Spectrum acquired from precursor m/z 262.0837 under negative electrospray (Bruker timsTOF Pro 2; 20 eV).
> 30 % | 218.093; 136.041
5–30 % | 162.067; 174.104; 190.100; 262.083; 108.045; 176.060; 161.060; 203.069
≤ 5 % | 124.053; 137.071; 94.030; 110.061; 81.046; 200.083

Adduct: [M-H]-
Precursor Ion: C12H12N3O4-
Formula: C12H13N3O4
Smiles: Cc1oc(CNC(=O)c2ccnn2C)cc1C(=O)O
